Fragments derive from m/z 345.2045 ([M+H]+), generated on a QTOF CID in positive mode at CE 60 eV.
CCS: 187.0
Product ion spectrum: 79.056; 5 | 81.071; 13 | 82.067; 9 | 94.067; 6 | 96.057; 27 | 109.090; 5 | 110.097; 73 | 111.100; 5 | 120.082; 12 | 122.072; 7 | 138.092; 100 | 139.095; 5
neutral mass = 344.1961
precursor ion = C17H25N6O2+
fragments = 138.092 C8H12NO+; 110.097 C7H12N+; 96.057 C4H6N3+
formula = C17H24N6O2
rdbe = 9
groups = amide, tertiary amine, piperidine, pyrimidine
smiles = CCCc1noc(C(C)N2CCC(C(=O)Nc3ncccn3)CC2)n1
